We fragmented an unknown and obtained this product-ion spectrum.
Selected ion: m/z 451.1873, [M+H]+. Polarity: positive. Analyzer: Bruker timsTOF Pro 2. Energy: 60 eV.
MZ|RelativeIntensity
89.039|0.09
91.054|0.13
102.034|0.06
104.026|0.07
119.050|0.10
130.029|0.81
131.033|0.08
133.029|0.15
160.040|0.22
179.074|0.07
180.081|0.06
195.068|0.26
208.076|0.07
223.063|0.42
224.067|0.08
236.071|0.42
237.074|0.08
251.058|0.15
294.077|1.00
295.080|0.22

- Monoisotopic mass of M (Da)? 450.1791
- What's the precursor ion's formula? C25H27N2O6+
- Elemental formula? C25H26N2O6
- Give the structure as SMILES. CCOC(=O)C1CCCN(C(=O)c2cc(CN3C(=O)c4ccccc4C3=O)ccc2OC)C1
